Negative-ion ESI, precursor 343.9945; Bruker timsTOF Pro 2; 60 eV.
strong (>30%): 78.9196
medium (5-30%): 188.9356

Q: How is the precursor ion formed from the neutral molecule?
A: [M-H]-
Q: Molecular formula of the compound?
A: C13H13BrFNO4
Q: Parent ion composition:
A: C13H12BrFNO4-
Q: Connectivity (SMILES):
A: C(Oc1ccc(Br)cc1F)C(=O)NC1(C(=O)O)CCC1
